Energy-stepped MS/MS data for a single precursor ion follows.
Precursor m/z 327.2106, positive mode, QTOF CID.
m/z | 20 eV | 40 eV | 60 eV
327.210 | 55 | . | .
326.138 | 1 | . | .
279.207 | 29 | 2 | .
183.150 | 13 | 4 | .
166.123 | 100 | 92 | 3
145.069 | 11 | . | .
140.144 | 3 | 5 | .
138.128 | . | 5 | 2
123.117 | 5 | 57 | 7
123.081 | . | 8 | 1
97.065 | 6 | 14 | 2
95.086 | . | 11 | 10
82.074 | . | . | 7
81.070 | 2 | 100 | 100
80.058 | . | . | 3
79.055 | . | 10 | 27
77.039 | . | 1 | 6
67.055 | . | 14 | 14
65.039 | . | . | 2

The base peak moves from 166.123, C10H16NO+, at the lowest energy to 81.070, C6H9+, at the highest.
{"adduct": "[M+H]+", "fragments": "279.207 C16H27N2O2+, 183.150 C10H19N2O+, 166.123 C10H16NO+, 145.069 C7H13OS+, 123.117 C9H15+, 97.065 C6H9O+, 95.086 C7H11+, 81.070 C6H9+", "formula": "C17H30N2O2S", "smiles": "C1CC(CNC(=O)N2C(C)CC3CCCCC32)(SC)CCO1"}
